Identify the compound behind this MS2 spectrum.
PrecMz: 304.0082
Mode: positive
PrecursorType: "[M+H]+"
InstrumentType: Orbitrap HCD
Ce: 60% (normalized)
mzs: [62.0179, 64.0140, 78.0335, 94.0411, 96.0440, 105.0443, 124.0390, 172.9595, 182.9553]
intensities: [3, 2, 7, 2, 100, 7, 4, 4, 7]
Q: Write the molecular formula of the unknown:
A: C13H10BrN3O
Q: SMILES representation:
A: O=C(NN=Cc1cccc(Br)c1)c1ccccn1
